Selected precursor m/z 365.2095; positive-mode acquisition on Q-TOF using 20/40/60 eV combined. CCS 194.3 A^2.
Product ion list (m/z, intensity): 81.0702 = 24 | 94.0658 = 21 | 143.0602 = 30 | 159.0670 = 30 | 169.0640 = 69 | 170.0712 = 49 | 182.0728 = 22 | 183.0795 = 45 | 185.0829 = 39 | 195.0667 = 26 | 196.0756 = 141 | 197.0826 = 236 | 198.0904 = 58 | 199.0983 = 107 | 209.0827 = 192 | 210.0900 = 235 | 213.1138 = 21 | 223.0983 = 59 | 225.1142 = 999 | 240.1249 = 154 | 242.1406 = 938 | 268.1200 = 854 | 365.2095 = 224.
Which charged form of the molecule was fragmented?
[M+H]+
Anyone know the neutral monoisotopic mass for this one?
364.2012
Precursor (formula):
C20H25N6O+
Major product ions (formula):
268.1200 C14H14N5O+; 242.1406 C13H16N5+; 240.1249 C13H14N5+; 225.1142 C13H13N4+; 223.0983 C13H11N4+; 209.0827 C12H9N4+; 199.0983 C11H11N4+; 197.0826 C11H9N4+
Deduce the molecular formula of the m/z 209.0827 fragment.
C12H9N4+
Identify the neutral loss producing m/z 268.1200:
C6H11N
Q: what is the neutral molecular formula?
C20H24N6O
Degrees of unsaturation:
12
Does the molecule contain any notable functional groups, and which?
urea; piperidine; pyrimidine
Translate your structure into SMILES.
O=C(NC1CC=CCC1)N1CCC(c2nccc(-c3cncnc3)n2)CC1
